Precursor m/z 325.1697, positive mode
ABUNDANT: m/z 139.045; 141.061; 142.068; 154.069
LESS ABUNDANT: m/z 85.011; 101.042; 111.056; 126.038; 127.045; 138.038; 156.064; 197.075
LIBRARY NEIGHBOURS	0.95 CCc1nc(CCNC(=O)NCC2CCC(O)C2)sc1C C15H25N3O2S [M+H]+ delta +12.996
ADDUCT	[M+H]+
CANDIDATE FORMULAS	C15H30ClO3P (+1.0 ppm), C15H24N4O2S (+1.3 ppm), C14H26ClFN2O3 (+2.5 ppm), C12H22F2N4O4 (+4.7 ppm), C10H22F2N8S (-9.9 ppm); 33 CHNOPSFCl formulas within 10 ppm
FORMULA	C15H24N4O2S
RDBE	6
SMILES	CCc1nc(CCNC(=O)NC2CCC(=O)N(C)C2)sc1C
INSTRUMENT	Bruker timsTOF Pro 2
COLLISION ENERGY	60 eV
CCS	173.6
